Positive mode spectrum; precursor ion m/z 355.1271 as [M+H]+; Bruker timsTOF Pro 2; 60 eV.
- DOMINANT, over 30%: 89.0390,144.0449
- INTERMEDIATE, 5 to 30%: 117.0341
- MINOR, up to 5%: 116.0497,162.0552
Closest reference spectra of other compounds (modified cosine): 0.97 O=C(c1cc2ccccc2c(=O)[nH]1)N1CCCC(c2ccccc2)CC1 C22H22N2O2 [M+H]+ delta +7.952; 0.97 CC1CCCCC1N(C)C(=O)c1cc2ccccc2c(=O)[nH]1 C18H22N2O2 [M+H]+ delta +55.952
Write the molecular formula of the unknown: C17H17F3N2O3
Canonical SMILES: CC1(C)CN(C(=O)c2cc3ccccc3c(=O)[nH]2)CC(C(F)(F)F)O1
Compound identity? 3-[2,2-dimethyl-6-(trifluoromethyl)morpholine-4-carbonyl]-1,2-dihydroisoquinolin-1-one
